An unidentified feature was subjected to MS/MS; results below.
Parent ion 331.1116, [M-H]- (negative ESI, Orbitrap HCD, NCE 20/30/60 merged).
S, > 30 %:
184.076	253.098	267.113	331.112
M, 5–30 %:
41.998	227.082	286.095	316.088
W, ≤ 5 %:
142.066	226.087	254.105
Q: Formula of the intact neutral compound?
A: C17H20N2O3S
Q: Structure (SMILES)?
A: Cc1[nH]c(=O)c(C(=O)NC(C)C[S+](C)[O-])cc1-c1ccccc1
